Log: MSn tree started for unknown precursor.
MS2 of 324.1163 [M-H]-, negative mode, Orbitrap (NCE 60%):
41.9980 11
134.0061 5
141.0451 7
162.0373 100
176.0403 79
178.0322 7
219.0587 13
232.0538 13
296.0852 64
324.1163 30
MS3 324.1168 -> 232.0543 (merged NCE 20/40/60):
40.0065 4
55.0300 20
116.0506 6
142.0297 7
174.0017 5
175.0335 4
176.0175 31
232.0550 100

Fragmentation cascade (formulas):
C18H18N3OS- -(C7H8)-> C11H10N3OS-
FORMULA	C18H19N3OS
SMILES	Cn1c(NCc2ccccc2)nc2sc3c(c2c1=O)CCCC3
